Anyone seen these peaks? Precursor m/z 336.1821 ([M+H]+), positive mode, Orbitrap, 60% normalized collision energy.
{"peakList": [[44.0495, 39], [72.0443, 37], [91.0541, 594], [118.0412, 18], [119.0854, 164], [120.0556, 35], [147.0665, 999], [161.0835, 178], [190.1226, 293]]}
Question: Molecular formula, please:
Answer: C19H21N5O
Question: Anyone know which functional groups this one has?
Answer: amide, benzene ring, imidazole, pyrimidine
Question: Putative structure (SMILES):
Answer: CCC(C(=O)NCCn1ccnc1-c1ncccn1)c1ccccc1
